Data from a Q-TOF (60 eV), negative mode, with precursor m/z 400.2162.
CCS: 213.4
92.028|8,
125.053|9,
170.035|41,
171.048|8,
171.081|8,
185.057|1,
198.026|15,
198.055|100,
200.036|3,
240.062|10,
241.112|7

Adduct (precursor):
[M-H]-
Which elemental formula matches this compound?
C21H28FN5O2
Formula, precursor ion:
C21H27FN5O2-
Which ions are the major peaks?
125.053 C6H6FN2-
Tentative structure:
CC1CCCCN1CC(=O)Nc1ccc(F)c(NC(=O)c2cnn(C(C)C)c2)c1
